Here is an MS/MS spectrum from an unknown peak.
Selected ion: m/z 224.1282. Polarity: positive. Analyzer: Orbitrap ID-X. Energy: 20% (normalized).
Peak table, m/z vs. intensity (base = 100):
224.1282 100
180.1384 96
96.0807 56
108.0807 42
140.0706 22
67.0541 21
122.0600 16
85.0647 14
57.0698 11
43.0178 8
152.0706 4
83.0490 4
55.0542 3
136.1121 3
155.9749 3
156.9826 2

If [M+H]+ is correct, the neutral compound is 224.1282 - 1.0073 = 223.1209 Da.
Formula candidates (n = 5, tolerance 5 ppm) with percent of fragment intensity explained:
C12H17NO3 +0.4 ppm, 99%
C10H19F2NS +1.3 ppm, 30%
C7H18ClN5O +4.2 ppm, 12%
C9H18FNO4 -4.8 ppm, 12%
C6H18N5O2P +5.0 ppm, 67%
m/z 180.1384: C11H18NO+ (C12H17NO3); unassigned (C6H18N5O2P).
C12H17NO3 (+0.4 ppm, RDBE 5) gives the best fit to the product ions.
Main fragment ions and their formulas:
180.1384 C11H18NO+, loss of carbon dioxide (CO2)
140.0706 C7H10NO2+, loss of C5H8O
122.0600 C7H8NO+, loss of C5H10O2
108.0807 C7H10N+, loss of C5H8O3
96.0807 C6H10N+, loss of C6H8O3
85.0647 C5H9O+, loss of C7H9NO2
67.0541 C5H7+, loss of C7H11NO3
Proposed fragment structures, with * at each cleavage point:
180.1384 *c1cc(C)n(C2CCOCC2)c1C
140.0706 *n1c(C)cc(C(=O)O)c1C
122.0600 *C(=O)c1cc(C)n(*)c1C
96.0807 *c1cc(C)n(*)c1C
The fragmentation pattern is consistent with O1CCC(n2c(C)cc(C(=O)O)c2C)CC1, formula C12H17NO3.
